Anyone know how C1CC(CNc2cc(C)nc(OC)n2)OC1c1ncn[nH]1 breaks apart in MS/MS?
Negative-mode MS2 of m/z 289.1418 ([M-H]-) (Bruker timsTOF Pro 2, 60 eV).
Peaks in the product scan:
(108.0560 m/z, 100) = C5H6N3-; (148.0519 m/z, 58) = C7H6N3O-
(94.0388 m/z, 20); (107.0480 m/z, 16)
(68.0237 m/z, 16) = C2H2N3-
